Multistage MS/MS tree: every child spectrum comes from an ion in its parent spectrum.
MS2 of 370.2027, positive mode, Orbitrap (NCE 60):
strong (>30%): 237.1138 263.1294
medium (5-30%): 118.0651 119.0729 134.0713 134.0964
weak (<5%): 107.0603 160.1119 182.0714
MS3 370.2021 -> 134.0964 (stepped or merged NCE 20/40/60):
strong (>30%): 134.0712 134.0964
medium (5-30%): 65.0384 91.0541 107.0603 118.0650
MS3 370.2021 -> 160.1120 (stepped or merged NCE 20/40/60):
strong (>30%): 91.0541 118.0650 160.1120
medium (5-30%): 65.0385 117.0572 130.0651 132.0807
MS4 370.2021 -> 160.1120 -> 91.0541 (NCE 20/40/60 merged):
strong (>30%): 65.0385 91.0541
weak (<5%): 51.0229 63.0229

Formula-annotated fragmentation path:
C23H24N5+ -(C14H12N4)-> C9H12N+
C23H24N5+ -(C12H10N4)-> C11H14N+ -(C4H7N)-> C7H7+
adduct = [M+H]+
formula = C23H23N5
smiles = Cc1ccccc1N1CCN(c2nccn3nc(-c4ccccc4)cc23)CC1
name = 1-(2-METHYLPHENYL)-4-{2-PHENYLPYRAZOLO[1,5-A]PYRAZIN-4-YL}PIPERAZINE
